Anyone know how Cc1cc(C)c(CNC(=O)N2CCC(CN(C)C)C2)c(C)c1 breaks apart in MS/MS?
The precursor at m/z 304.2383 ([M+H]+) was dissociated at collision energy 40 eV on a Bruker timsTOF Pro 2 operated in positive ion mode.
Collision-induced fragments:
91.055 2
105.070 6
133.102 100
155.118 6
